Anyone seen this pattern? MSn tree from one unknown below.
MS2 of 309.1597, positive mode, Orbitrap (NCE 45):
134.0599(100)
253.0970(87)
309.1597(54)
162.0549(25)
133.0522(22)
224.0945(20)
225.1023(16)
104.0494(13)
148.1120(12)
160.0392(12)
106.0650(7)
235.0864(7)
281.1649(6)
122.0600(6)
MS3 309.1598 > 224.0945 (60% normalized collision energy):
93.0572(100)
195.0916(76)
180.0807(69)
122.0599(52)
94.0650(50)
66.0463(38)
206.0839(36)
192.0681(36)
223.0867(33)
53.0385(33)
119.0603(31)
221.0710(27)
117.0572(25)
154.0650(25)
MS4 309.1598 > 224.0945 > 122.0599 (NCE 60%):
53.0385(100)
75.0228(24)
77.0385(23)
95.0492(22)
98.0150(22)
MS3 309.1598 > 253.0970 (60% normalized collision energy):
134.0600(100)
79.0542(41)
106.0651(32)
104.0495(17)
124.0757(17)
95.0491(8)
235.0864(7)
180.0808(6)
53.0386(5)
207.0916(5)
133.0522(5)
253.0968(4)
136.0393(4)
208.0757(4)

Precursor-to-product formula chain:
C19H21N2O2+ -(C5H9O)-> C14H12N2O+ -(C7H4N)-> C7H8NO+
C19H21N2O2+ -(C4H8)-> C15H13N2O2+
Ionization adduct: [M+H]+. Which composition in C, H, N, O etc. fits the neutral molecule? C19H20N2O2. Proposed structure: CCCCN(C(=O)c1cc2nc(C)ccc2o1)c1ccccc1.
